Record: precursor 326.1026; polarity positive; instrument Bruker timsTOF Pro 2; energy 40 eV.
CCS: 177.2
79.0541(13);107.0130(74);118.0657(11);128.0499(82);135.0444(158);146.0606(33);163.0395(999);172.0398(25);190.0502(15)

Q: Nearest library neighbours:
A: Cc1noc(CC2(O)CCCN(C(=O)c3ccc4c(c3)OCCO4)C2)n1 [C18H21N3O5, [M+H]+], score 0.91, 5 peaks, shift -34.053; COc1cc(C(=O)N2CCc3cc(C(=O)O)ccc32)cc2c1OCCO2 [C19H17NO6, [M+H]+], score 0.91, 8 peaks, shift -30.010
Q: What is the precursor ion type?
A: [M+H]+
Q: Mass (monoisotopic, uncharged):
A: 325.0950
Q: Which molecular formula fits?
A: C18H15NO5
Q: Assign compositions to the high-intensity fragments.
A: 163.0395 C9H7O3+; 146.0606 C9H8NO+; 135.0444 C8H7O2+; 128.0499 C9H6N+; 107.0130 C6H3O2+
Q: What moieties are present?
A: carboxylic acid; amide; benzene ring
Q: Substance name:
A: 1-(2,3-dihydro-1,4-benzodioxine-6-carbonyl)-2,3-dihydro-1H-indole-5-carboxylic acid
Q: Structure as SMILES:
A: O=C(O)c1ccc2c(c1)CCN2C(=O)c1ccc2c(c1)OCCO2
